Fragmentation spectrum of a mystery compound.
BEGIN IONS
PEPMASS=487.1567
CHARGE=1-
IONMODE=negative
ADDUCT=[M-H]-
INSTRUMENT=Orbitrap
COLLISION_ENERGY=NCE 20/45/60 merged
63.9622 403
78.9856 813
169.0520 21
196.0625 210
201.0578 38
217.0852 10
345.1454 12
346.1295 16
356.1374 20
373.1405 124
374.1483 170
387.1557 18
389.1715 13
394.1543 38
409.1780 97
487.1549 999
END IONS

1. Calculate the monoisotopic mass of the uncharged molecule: 488.1642
2. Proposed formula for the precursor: C22H24FN6O4S-
3. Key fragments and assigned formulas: 409.1780 C21H22FN6O2-; 196.0625 C10H6N5-; 78.9856 CH3O2S-; 63.9622 O2S-
4. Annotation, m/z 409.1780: C21H22FN6O2-
5. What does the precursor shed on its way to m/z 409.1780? CH2O2S
6. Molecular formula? C22H25FN6O4S
7. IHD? 13
8. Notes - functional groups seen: methoxy, aniline nitrogen, sulfonamide, benzene ring, morpholine, pyrimidine, aryl fluoride
9. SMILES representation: COc1cc(N2CCOCC2)ccc1Nc1ncc(F)c(Nc2ccccc2NS(C)(=O)=O)n1
